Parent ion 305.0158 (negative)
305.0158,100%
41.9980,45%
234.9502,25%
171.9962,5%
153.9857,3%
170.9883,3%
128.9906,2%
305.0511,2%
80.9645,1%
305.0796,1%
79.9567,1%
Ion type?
[M-H]-
What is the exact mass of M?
306.0241
Identify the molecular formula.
C11H12ClFN2O3S
Deduced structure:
O=C(NS(=O)(=O)N1CCCC1)c1ccc(F)c(Cl)c1
Instrument:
Orbitrap ID-X
Which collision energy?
NCE 45%
